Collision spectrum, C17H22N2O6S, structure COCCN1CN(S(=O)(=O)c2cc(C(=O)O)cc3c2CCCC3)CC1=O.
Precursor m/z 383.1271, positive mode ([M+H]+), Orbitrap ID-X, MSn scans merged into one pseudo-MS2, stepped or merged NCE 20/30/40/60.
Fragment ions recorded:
medium (5 to 30%) at m/z 42.034 [C2H4N+] 56.049 [C3H6N+] 58.065 [C3H8N+] 59.049 [C3H7O+] 111.055 [C5H7N2O+] 116.062 [C9H8+] 128.062 [C10H8+] 129.070 [C10H9+] 175.021 [C10H7OS+] 193.086 351.101 [C16H19N2O5S+] 383.127 [C17H23N2O6S+].
large (over 30%) at m/z 88.075 [C4H10NO+] 91.054 [C7H7+] 127.086 [C6H11N2O+] 131.085 [C10H11+].
